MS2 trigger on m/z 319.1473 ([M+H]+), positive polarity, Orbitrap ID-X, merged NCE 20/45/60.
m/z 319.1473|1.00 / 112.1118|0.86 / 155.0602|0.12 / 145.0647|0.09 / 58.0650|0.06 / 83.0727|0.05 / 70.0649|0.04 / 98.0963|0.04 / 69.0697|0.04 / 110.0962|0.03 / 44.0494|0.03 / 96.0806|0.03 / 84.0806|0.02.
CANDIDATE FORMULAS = C17H22N2O2S (-0.6 ppm), C18H23O3P (+4.8 ppm), C12H17F3N6O (-4.9 ppm); 24 CHNOPSFCl formulas within 5 ppm
FORMULA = C17H22N2O2S
PRECURSOR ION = C17H23N2O2S+
FRAGMENTS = 112.1118 C7H14N+, 98.0963 C6H12N+, 83.0727 C5H9N+, 70.0649 C4H8N+, 58.0650 C3H8N+
SMILES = c12ccccc1cccc2S(=O)(=O)NCC1CCN(C)CC1
